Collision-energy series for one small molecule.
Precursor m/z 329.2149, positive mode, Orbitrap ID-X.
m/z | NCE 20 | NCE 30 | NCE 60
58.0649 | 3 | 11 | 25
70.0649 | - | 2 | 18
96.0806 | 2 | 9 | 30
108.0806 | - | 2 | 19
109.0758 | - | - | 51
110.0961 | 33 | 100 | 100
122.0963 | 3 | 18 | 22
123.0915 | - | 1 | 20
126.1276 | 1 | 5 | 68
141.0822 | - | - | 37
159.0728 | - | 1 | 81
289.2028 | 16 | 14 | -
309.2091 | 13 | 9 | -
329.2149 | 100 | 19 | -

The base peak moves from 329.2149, C16H27F2N4O+, at the lowest energy to 110.0961, C7H12N+, at the highest.
{"adduct": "[M+H]+", "formula": "C16H26F2N4O", "smiles": "Cc1nn(C(F)F)c(C)c1CC(=O)NCCC1CCN(C)CC1"}
